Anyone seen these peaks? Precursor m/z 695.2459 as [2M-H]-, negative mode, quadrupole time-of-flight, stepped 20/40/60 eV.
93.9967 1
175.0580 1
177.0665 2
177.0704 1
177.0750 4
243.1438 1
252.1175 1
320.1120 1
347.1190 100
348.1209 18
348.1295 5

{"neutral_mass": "348.1256", "formula": "C16H20N4O3S", "smiles": "N1(C(=O)c2cnn(-c3ccccc3)c2)CCC(NS(C)(=O)=O)CC1", "name": "N-[1-(1-phenyl-1H-pyrazole-4-carbonyl)piperidin-4-yl]methanesulfonamide"}
